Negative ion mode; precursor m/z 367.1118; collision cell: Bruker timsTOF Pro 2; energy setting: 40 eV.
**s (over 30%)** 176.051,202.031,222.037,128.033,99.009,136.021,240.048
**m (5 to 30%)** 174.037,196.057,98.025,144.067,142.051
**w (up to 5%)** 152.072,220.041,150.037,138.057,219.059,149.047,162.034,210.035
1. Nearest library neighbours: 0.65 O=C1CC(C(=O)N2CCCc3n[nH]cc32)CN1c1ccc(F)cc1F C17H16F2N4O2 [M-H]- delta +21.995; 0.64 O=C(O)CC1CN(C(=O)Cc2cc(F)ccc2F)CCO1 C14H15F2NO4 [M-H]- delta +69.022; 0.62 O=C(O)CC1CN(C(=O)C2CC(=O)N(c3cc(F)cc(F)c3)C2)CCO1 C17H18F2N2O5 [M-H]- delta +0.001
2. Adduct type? [M-H]-
3. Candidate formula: C17H18F2N2O5
4. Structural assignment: O=C(O)CC1CN(C(=O)C2CC(=O)N(c3ccc(F)cc3F)C2)CCO1
